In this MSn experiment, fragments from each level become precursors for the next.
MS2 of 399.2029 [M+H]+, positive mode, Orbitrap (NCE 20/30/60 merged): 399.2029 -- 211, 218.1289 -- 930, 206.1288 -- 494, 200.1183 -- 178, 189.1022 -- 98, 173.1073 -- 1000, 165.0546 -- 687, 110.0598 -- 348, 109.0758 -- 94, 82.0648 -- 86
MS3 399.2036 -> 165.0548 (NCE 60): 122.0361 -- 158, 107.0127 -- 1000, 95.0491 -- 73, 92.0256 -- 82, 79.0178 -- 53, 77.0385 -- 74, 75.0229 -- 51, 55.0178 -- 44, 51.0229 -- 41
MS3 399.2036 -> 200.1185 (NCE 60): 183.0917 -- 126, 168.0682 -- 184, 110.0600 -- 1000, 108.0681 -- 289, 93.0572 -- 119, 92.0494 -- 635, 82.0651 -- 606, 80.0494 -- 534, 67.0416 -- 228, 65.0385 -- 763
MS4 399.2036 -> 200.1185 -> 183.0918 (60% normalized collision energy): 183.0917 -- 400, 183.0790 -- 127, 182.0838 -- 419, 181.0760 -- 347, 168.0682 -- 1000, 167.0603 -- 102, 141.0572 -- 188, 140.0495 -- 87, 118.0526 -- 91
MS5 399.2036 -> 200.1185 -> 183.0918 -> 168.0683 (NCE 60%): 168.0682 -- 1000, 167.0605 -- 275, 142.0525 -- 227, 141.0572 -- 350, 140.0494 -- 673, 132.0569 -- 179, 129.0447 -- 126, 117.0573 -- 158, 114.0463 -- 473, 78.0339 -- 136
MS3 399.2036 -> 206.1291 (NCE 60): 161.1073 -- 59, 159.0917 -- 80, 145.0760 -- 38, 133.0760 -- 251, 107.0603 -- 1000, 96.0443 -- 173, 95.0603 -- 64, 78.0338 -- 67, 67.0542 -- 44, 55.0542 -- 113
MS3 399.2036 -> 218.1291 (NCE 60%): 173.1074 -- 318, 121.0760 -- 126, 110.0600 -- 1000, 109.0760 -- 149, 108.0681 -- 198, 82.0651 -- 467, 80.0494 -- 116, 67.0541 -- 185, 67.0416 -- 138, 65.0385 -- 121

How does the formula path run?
C21H27N4O4+ -(C12H18N4O)-> C9H9O3+
C21H27N4O4+ -(C9H13NO4)-> C12H14N3+ -(H3N)-> C12H11N2+ -(CH3)-> C11H8N2+
C21H27N4O4+ -(C10H11NO3)-> C11H16N3O+
C21H27N4O4+ -(C9H11NO3)-> C12H16N3O+
formula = C21H26N4O4
smiles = COc1cccc(OC)c1C(=O)NCc1cccnc1N1CCC(C(N)=O)CC1
